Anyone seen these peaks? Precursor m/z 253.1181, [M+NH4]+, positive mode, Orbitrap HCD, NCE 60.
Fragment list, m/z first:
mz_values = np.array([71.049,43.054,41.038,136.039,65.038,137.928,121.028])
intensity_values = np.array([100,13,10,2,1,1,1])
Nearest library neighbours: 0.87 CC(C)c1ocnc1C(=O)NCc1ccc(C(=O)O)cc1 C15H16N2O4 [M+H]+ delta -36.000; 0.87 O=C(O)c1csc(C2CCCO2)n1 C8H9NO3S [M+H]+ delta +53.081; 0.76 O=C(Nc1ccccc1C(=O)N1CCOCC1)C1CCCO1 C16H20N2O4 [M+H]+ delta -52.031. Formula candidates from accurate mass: C10H15F2NOS (+0.1 ppm), C12H13NO4 (-0.8 ppm), C7H14ClN5O2 (+2.9 ppm), C6H14N5O3P (+3.6 ppm), C7H13F4NO3 (+4.8 ppm). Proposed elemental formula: C12H13NO4. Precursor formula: C12H17N2O4+. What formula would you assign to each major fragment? 71.049 C4H7O+; 43.054 C3H7+; 41.038 C3H5+. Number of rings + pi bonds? 7. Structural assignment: O=C(O)c1cccc(NC(=O)C2CCCO2)c1.
